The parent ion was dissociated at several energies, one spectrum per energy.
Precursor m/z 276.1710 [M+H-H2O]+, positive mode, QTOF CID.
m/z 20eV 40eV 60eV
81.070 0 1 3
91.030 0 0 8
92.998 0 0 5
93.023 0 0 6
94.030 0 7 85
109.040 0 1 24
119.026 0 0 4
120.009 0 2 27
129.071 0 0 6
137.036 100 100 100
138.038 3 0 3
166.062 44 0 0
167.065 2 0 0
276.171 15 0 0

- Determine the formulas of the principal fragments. 166.062 C7H8N3O2+; 137.036 C6H5N2O2+; 120.009 C6H2NO2+; 109.040 C5H5N2O+; 94.030 C5H4NO+
- Formula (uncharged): C15H23N3O3
- Tentative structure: CC(C)(CNC(=O)c1cc(C(N)=O)c[nH]1)C1(O)CCCC1
